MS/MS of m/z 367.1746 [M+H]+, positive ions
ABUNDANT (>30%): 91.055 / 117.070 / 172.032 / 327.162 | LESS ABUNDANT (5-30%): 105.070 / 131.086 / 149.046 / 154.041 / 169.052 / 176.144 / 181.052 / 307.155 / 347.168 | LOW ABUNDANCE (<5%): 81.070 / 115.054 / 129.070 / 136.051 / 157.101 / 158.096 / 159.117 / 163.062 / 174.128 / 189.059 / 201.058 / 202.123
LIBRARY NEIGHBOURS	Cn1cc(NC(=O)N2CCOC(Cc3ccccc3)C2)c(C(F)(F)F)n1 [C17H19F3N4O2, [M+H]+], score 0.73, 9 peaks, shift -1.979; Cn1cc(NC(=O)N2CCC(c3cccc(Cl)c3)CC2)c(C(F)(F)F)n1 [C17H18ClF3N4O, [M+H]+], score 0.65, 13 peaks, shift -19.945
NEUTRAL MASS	366.1667
FORMULA	C18H21F3N4O
FRAGMENTS	347.168 C18H21F2N4O+; 327.162 C18H20FN4O+; 172.032 C6H4F2N3O+; 154.041 C6H5FN3O+; 149.046 C6H5N4O+; 131.086 C10H11+; 117.070 C9H9+; 91.055 C7H7+
NEUTRAL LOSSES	FH (hydrogen fluoride) to 347.168
DIAGNOSTIC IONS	91.055 = benzyl/tropylium
GROUPS	urea; benzene ring; piperidine; pyrazole; trifluoromethyl
NAME	4-benzyl-N-[1-methyl-3-(trifluoromethyl)-1H-pyrazol-4-yl]piperidine-1-carboxamide
SMILES	c1(CC2CCN(C(=O)Nc3cn(C)nc3C(F)(F)F)CC2)ccccc1
INSTRUMENT	Bruker timsTOF Pro 2
COLLISION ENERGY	40 eV
CCS	188.7
